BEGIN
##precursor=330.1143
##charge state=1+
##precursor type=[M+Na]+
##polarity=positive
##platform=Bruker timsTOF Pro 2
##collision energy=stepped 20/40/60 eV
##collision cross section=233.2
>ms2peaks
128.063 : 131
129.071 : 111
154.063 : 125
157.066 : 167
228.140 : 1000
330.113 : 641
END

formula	C16H21NO3S
smiles	CC(CS(C)(=O)=O)N(C)C(=O)c1ccc2c(c1)CCC=C2
name	N-(1-methanesulfonylpropan-2-yl)-N-methyl-7,8-dihydronaphthalene-2-carboxamide
